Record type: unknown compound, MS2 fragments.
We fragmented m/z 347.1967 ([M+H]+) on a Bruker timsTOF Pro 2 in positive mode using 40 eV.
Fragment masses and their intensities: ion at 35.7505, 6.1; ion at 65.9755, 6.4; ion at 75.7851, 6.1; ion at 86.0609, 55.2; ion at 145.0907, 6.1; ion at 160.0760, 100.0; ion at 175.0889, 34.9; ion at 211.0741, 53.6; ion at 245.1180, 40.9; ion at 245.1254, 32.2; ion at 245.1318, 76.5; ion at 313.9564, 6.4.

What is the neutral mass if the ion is [M+H]+? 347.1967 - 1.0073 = 346.1894 Da.
There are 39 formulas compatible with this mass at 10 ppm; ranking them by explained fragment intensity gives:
C19H26N2O4 +0.5 ppm, 87%
C12H23FN8O3 +4.9 ppm, 81%
C17H23FN6O -6.7 ppm, 81%
C15H22N8O2 +8.2 ppm, 81%
Selected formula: C19H26N2O4 (error +0.5 ppm, RDBE 8).
Annotated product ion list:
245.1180 C15H17O3+, loss of C4H10N2O
175.0889 C10H11N2O+, loss of C9H16O3
160.0760 C10H10NO+, loss of C9H17NO3
145.0907 C10H11N+, loss of C9H16NO4
86.0609 C4H8NO+, loss of C15H19NO3
Confirmed: CC1CC(=O)NCCN1C(=O)c1ccccc1COC1CCOCC1 (C19H26N2O4).
